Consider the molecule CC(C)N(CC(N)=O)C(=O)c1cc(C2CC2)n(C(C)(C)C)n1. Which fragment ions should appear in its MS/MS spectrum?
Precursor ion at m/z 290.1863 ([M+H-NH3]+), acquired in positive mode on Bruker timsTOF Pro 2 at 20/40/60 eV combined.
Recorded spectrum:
msms <- data.frame(mass = c(135.056, 206.131, 77.039, 191.119, 107.071, 234.122, 164.085),
  height = c(100, 30, 18, 9, 6, 4, 3))
